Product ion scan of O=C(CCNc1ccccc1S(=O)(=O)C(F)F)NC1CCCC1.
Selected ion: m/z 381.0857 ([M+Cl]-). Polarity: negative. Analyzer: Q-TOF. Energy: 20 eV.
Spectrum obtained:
295.105[0.14]
295.113[1.00]
296.111[0.16]
